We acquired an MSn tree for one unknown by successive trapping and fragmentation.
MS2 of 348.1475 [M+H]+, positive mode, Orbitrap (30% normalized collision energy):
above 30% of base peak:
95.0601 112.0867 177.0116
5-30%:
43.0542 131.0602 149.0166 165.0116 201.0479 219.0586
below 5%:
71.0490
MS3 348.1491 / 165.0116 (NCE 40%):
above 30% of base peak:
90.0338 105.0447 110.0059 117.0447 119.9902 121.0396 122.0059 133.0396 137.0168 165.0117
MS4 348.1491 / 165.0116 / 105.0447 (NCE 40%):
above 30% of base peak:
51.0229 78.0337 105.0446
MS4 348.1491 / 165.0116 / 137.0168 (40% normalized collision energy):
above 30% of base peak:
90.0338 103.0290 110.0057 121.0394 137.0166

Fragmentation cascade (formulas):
C16H22N5O2S+, minus C9H17N3O gives C7H5N2OS+, minus COS gives C6H5N2+
C16H22N5O2S+, minus C9H17N3O gives C7H5N2OS+, minus CO gives C6H5N2S+
FORMULA: C16H21N5O2S
SMILES: CCCCNc1cc(C#N)ccc1S(=O)(=O)NCCc1cn[nH]c1
